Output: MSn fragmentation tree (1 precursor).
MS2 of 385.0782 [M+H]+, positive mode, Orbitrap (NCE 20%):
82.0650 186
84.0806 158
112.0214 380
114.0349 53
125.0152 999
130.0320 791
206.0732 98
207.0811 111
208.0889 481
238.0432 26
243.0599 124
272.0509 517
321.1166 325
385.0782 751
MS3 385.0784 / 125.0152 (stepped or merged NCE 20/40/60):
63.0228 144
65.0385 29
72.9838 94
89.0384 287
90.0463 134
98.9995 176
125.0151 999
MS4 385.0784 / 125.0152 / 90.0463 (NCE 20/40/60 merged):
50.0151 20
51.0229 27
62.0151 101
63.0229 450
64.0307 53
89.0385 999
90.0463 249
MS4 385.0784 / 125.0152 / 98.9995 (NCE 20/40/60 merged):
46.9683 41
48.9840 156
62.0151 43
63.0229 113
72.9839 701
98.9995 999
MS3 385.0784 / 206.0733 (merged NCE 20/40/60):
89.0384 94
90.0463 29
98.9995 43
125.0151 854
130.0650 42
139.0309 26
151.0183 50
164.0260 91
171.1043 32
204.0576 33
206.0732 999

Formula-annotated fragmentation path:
C17H19ClFN2O3S+, minus C10H13FN2O3S gives C7H6Cl+, minus Cl gives C7H6+
C17H19ClFN2O3S+, minus C10H13FN2O3S gives C7H6Cl+, minus C2H2 gives C5H4Cl+
FORMULA: C17H18ClFN2O3S
NAME: 2-({1-[(3-chlorophenyl)methanesulfonyl]pyrrolidin-3-yl}methoxy)-5-fluoropyridine
SMILES: O=S(=O)(Cc1cccc(Cl)c1)N1CCC(COc2ccc(F)cn2)C1
